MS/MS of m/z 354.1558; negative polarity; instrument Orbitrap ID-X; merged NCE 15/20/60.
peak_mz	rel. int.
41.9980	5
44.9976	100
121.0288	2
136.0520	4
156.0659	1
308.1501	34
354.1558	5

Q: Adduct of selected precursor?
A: [M+HCOO]-
Q: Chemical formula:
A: C16H23NO5
Q: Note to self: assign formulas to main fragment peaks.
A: 308.1501 C16H22NO5-, 41.9980 CNO-
Q: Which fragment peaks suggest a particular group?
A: 41.9980 = cyanate
Q: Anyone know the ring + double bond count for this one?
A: 6
Q: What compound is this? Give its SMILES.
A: COc1ccc(CC(=O)NCC2(O)CCOCC2)cc1OC
